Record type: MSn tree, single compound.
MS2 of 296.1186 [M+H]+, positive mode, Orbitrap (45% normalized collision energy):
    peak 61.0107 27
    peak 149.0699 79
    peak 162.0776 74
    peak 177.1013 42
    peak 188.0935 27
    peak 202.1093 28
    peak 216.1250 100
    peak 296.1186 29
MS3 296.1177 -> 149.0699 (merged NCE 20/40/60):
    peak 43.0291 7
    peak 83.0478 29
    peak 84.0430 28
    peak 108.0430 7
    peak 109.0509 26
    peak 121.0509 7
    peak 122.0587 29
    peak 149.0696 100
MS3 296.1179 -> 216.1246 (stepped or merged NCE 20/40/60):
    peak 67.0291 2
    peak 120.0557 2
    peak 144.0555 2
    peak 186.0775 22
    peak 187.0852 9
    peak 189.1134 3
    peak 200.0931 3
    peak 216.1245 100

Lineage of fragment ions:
C12H18N5O2S+ -(C6H11O2S)-> C6H7N5+
C12H18N5O2S+ -(CH4O2S)-> C11H14N5+
- What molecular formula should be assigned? C12H17N5O2S
- Annotation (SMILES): CCCc1cc(N2CC(S(C)(=O)=O)C2)n2ncnc2n1
- Molecule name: 3-methanesulfonyl-1-{5-propyl-[1,2,4]triazolo[1,5-a]pyrimidin-7-yl}azetidine
